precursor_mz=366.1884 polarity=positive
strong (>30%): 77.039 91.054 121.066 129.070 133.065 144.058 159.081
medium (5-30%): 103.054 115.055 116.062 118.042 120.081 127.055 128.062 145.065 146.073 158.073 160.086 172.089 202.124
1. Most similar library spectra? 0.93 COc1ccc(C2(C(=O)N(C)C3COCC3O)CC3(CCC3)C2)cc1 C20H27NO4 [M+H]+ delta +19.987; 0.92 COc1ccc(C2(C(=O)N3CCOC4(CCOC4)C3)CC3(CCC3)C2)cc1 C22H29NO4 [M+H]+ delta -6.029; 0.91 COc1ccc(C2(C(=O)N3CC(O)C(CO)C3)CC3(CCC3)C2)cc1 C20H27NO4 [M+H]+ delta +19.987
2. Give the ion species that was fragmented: [M+H]+
3. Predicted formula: C20H25F2NO3
4. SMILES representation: C1CC2(C1)CC(C(=O)N1CCC(OC(F)F)C1)(c1ccc(OC)cc1)C2
5. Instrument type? Bruker timsTOF Pro 2
6. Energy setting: 60 eV
7. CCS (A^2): 185.0
